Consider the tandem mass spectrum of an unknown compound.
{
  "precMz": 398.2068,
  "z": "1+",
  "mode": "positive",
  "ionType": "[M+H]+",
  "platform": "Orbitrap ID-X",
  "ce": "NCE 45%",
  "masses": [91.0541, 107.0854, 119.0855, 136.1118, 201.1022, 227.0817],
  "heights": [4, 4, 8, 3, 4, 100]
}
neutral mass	397.2002
precursor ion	C22H28N3O4+
fragments	227.0817 C13H11N2O2+, 201.1022 C12H13N2O+, 119.0855 C9H11+, 107.0854 C8H11+, 91.0541 C7H7+
formula	C22H27N3O4
smiles	Cc1cc(Oc2ccncc2)ccc1NC(=O)NCC12CCC(CO)(CC1)OC2
